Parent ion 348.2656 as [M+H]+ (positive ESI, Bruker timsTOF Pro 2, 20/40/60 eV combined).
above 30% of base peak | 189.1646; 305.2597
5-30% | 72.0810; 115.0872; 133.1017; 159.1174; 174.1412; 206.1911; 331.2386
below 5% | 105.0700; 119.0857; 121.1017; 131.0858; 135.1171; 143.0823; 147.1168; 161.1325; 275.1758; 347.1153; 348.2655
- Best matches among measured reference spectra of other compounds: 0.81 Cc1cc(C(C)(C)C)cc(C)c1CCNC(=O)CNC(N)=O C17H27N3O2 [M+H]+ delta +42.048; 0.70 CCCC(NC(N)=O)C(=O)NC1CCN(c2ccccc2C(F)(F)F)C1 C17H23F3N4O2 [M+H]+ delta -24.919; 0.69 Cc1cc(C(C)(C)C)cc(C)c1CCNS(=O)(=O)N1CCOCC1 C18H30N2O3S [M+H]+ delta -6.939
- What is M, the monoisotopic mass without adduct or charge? 347.2573
- Which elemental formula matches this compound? C20H33N3O2
- Notable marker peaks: 72.0810 = valine immonium
- Structural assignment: Cc1cc(C(C)(C)C)cc(C)c1CCNC(=O)C(NC(N)=O)C(C)C
- Putative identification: N-[2-(4-tert-butyl-2,6-dimethylphenyl)ethyl]-2-(carbamoylamino)-3-methylbutanamide
